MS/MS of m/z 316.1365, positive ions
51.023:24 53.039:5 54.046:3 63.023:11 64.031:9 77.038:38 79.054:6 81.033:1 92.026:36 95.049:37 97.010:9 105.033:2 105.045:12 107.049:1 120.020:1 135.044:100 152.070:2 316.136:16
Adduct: [M+H]+
Neutral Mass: 315.1293
Formula: C18H21NO2S
Diagnostic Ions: 135.044 = methylenedioxybenzyl or methoxybenzoyl; 105.033 = benzoyl; 77.038 = phenyl
Smiles: c1ccc(OC)c(C(=O)NCC2(c3ccsc3)CCCC2)c1
Instrument: Orbitrap ID-X, MSn scans merged into one pseudo-MS2
Collision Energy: merged NCE 20/30/40/60
